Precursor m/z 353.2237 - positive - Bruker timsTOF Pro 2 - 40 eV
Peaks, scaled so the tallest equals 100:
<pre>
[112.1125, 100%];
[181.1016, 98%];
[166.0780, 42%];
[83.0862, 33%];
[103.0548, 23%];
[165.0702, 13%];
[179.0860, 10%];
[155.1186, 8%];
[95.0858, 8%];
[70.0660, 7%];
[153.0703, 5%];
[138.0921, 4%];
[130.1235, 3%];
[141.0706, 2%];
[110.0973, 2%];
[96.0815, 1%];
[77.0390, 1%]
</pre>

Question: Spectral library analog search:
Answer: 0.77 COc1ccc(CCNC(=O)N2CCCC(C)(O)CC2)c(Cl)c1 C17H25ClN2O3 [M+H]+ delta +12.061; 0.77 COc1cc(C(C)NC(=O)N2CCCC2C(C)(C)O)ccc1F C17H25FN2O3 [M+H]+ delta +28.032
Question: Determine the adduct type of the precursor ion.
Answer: [M+H]+
Question: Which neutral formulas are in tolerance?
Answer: C19H29FN2O3 (+0.6 ppm), C22H28N2O2 (+3.8 ppm), C14H32N4O4S (+5.7 ppm), C12H32N8S2 (-7.7 ppm), C15H25FN8O (+8.2 ppm); 29 CHNOPSFCl formulas within 10 ppm
Question: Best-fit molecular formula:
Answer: C22H28N2O2
Question: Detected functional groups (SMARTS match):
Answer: alcohol; urea; benzene ring
Question: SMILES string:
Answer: CC1(O)CCCN(C(=O)NC(Cc2ccccc2)c2ccccc2)CC1
